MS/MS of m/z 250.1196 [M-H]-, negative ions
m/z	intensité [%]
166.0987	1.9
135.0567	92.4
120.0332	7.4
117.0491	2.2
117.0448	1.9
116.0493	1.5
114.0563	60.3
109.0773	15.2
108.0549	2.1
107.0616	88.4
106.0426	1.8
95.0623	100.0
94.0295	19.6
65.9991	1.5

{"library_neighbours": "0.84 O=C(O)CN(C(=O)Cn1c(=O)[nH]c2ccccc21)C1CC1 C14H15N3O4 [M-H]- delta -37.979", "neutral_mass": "251.1270", "formula": "C12H17N3O3", "groups": "carboxylic acid; amide; pyrazole", "smiles": "C1CC1N(CC(=O)O)C(=O)Cn1nc(C)cc1C", "instrument": "Bruker timsTOF Pro 2", "collision_energy": "40 eV", "ccs": "161.6"}
